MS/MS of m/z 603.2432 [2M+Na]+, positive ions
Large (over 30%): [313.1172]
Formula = C15H18N2O4
Rdbe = 8
Instrument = Bruker timsTOF Pro 2
Collision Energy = 20 eV
Ccs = 230.1
